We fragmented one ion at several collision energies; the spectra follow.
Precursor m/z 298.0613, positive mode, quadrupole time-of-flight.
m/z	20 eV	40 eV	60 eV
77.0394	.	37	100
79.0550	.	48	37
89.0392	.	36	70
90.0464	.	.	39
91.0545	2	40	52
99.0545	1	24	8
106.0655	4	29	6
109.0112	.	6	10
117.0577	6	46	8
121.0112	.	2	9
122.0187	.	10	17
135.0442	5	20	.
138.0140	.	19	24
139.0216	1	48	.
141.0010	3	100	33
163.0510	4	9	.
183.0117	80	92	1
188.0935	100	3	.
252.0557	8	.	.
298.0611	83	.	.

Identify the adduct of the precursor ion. [M+H]+
Main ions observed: 183.0117 C8H7O3S+, 141.0010 C6H5O2S+, 139.0216 C7H7OS+, 135.0442 C8H7O2+, 109.0112 C6H5S+, 91.0545 C7H7+, 90.0464 C7H6+, 89.0392 C7H5+
Provide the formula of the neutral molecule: C10H11N5O4S
In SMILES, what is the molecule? Cn1nnc(NS(=O)(=O)c2ccc(CC(=O)O)cc2)n1
